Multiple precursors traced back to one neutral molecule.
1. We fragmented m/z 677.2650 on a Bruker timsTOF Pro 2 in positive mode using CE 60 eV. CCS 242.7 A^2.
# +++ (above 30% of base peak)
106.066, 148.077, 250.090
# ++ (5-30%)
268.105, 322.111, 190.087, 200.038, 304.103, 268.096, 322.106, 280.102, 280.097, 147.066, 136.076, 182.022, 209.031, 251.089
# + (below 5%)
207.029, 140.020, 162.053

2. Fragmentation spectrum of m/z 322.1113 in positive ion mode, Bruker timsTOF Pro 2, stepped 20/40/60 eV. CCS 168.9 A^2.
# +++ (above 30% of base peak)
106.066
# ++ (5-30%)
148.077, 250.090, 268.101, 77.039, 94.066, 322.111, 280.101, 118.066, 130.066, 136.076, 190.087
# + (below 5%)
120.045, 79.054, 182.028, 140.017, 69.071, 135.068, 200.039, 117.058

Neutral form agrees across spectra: 338.1289 from 677.2650 as [2M+H]+; 338.1306 from 322.1113 as [M+H-NH3]+.
1. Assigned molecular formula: C16H22N2O4S
2. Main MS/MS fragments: from the [M+H-NH3]+ precursor, 268.101 C13H18NO3S+, 250.090 C13H16NO2S+, 148.077 C9H10NO+, 106.066 C7H8N+, 77.039 C6H5+
3. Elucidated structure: c1ccccc1N(CCC(N)=O)C(=O)CS(=O)(=O)C1CCCC1
